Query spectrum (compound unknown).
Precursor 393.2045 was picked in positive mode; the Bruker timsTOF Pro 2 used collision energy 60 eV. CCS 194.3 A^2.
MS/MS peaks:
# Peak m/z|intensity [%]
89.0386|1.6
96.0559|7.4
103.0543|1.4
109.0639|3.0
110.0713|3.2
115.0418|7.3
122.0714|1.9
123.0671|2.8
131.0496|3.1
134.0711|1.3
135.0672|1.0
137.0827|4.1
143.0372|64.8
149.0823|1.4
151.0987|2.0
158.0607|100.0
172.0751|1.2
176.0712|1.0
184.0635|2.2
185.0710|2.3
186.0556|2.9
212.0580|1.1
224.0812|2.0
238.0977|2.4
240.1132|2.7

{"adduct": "[M+H]+", "neutral_mass": "392.1961", "formula": "C21H24N6O2", "rdbe": "13", "smiles": "COc1nc(C(=O)N2CCC(N(C)Cc3nccc(N)n3)C2)cc2ccccc12"}
